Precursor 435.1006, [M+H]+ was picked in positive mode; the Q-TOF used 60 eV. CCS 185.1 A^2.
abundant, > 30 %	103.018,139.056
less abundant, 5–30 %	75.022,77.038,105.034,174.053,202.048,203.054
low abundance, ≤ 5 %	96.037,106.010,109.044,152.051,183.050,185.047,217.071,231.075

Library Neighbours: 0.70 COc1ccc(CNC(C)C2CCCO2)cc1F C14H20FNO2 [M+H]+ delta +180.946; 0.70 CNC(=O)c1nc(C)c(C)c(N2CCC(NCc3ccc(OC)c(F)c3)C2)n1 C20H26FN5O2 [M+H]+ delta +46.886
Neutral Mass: 434.0923
Formula: C18H18F4N2O4S
Fragments: 174.053 C8H7F3N+, 139.056 C8H8FO+, 105.034 C7H5O+, 103.018 C7H3O+, 77.038 C6H5+
Groups: amide, methoxy, sulfonamide, benzene ring, trifluoromethyl, aryl fluoride
Name: 4-{[(3-fluoro-4-methoxyphenyl)methyl](methyl)sulfamoyl}-N-(2,2,2-trifluoroethyl)benzamide
Smiles: COc1ccc(CN(C)S(=O)(=O)c2ccc(C(=O)NCC(F)(F)F)cc2)cc1F
